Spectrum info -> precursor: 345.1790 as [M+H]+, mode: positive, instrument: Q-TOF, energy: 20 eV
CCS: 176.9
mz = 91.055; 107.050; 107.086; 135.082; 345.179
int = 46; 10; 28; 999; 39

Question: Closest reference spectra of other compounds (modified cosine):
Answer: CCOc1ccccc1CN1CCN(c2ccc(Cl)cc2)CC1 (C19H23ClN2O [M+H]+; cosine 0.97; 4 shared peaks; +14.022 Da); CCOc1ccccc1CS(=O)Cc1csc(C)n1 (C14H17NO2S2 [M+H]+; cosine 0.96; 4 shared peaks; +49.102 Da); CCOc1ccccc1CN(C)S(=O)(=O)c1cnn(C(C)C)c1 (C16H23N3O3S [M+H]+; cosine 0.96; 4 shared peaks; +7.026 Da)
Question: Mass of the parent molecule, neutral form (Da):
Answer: 344.1712
Question: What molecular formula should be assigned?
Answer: C17H23F3N2O2
Question: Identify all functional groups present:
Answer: amide; secondary amine; benzene ring; piperidine; trifluoromethyl
Question: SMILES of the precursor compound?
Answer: CCOc1ccccc1CNC1CCC(C(F)(F)F)N(C(C)=O)C1
